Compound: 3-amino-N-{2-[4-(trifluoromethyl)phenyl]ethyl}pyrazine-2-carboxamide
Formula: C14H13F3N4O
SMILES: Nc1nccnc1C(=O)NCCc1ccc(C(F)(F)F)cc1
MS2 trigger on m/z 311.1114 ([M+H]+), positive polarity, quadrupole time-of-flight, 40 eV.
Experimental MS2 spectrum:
94.041 100
96.057 2
122.036 13 C5H4N3O+
133.046 20
153.052 31
173.058 15 C9H8F3+
